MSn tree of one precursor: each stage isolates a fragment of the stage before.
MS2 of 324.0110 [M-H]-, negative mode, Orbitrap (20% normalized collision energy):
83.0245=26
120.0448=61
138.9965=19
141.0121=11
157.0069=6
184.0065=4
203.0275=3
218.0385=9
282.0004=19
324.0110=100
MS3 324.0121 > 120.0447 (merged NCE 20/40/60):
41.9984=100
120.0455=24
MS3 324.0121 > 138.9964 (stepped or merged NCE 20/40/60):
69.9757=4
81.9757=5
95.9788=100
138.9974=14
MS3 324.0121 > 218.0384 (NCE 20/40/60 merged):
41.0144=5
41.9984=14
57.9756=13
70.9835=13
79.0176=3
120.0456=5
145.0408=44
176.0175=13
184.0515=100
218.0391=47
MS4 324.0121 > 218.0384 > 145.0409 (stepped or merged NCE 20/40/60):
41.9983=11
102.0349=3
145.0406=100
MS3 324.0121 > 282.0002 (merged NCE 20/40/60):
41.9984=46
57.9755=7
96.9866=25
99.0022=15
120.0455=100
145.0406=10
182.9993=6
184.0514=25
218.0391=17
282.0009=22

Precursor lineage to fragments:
C12H10N3O4S2- -(C5H4N2O3S2)-> C7H6NO-
C12H10N3O4S2- -(C7H7NO3S)-> C5H3N2OS-
C12H10N3O4S2- -(C2H2O)-> C10H8N3O3S2-
Q: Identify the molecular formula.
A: C12H11N3O4S2
Q: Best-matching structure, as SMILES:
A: CC(=O)Nc1ncc(S(=O)(=O)NC(=O)c2ccccc2)s1
